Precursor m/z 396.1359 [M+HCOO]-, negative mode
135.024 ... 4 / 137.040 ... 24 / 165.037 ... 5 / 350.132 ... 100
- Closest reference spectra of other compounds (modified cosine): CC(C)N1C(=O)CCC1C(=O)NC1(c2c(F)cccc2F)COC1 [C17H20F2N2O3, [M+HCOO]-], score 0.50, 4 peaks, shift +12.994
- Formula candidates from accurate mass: C20H18FN3O2 (-1.7 ppm), C15H18F5N3O (+2.0 ppm), C15H21N5O3S (+3.4 ppm), C14H20F3N3O4 (-8.2 ppm), C16H22N3O4P (+8.3 ppm); 63 CHNOPSFCl formulas within 10 ppm
- So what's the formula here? C20H18FN3O2
- Precursor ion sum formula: C21H19FN3O4-
- Interpreted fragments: 350.132 C20H17FN3O2-, 165.037 C9H6FO2-, 137.040 C8H6FO-
- Ring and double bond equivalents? 13
- In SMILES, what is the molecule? O=C(NCc1cccc(Cn2cccn2)c1)C1Cc2cc(F)ccc2O1
- Which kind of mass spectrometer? Bruker timsTOF Pro 2
- Which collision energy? 20/40/60 eV combined
- CCS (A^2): 194.5
